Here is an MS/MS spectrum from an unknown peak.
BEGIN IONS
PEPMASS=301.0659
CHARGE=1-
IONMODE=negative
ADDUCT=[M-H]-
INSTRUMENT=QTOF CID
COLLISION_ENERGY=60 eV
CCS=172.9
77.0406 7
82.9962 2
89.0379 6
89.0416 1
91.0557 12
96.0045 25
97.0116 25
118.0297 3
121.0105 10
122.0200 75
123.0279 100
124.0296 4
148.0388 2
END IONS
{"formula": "C15H14N2O3S", "smiles": "Cc1ccc(NC(=O)c2sccc2C2CC2)cc1[N+](=O)[O-]"}
